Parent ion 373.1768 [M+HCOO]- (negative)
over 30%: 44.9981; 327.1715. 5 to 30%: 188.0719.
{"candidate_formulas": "C19H24N2O3 (-0.3 ppm), C9H22F2N8O3 (+0.9 ppm), C12H30ClN4O2P (-2.7 ppm), C13H30Cl2N4O (-3.3 ppm), C14H24F4N2O2 (+3.7 ppm); 17 CHNOPSFCl formulas within 5 ppm", "formula": "C19H24N2O3", "precursor_ion": "C20H25N2O5-", "fragments": "327.1715 C19H23N2O3-; 188.0719 C11H10NO2-; 44.9981 CHO2-", "groups": "ester; amide; methoxy; benzene ring; indole", "smiles": "C(C(=O)NC1CCCCCC1)n1cc(C(=O)OC)c2ccccc21", "instrument": "Orbitrap ID-X", "collision_energy": "20% (normalized)"}
